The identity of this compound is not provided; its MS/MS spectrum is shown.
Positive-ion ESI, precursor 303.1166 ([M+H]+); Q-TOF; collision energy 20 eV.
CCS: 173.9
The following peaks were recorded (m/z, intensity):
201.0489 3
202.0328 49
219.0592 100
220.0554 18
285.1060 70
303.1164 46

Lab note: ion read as [M+H]+, so M = 303.1166 - 1.0073 = 302.1093 Da.
49 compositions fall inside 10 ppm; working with C16H18N2O2S (+1.4 ppm; RDBE 9).
Candidate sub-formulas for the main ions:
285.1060 C16H17N2OS+, loss of water (H2O)
219.0592 C11H11N2OS+, loss of C5H8O
202.0328 C11H8NOS+, loss of C5H11NO
Product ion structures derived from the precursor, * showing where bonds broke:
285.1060 *C1CCC(NC(=O)c2csc(-c3ccccc3C)n2)C1
219.0592 *NC(=O)c1csc(-c2ccccc2C)n1
202.0328 *C(=O)c1csc(-c2ccccc2C)n1
Verdict: Cc1ccccc1-c1nc(C(=O)NC2CCC(O)C2)cs1 (formula C16H18N2O2S).
